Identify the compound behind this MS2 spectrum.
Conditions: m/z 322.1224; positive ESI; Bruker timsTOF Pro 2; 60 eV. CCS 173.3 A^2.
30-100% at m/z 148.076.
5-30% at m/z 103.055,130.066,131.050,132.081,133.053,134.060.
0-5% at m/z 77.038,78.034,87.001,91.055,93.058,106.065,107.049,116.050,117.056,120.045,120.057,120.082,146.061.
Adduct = [M+H]+
Formula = C15H19N3O3S
Rdbe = 8
Smiles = CC(C)n1cnc(S(=O)(=O)N2CCCc3cccc(O)c32)c1
